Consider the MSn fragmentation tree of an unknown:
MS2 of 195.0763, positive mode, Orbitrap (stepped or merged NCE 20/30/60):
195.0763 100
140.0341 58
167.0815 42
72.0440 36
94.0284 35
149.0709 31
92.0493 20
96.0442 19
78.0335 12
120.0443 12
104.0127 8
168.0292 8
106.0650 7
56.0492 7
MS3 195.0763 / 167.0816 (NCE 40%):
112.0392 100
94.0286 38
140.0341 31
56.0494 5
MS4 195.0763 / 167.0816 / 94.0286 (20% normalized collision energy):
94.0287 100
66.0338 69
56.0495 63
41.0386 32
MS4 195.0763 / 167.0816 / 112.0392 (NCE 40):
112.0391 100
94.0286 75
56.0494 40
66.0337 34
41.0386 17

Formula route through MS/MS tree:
C9H11N2O3+, minus CO gives C8H11N2O2+, minus C3H7NO gives C5H4NO+
C9H11N2O3+, minus CO gives C8H11N2O2+, minus C3H5N gives C5H6NO2+
ADDUCT	[M+H]+
FORMULA	C9H10N2O3
SMILES	C(=O)(c1cccc(C(=O)O)n1)N(C)C
NAME	6-(dimethylcarbamoyl)pyridine-2-carboxylic acid
